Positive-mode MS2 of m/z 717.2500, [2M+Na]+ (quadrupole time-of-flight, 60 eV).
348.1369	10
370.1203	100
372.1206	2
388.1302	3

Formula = C17H21N3O3S
Precursor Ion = C34H42N6NaO6S2+
